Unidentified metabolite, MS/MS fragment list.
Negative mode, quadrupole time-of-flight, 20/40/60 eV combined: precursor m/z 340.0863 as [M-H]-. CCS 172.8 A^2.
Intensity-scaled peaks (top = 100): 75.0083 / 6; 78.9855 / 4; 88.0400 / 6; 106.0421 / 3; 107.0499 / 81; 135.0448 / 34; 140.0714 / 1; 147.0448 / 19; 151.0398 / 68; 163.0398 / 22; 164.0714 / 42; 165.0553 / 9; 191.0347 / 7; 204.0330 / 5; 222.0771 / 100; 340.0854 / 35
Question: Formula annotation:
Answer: C15H19NO6S
Question: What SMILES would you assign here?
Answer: Cc1cccc(C(=O)OCC(=O)N(C)C2CCS(=O)(=O)C2)c1O
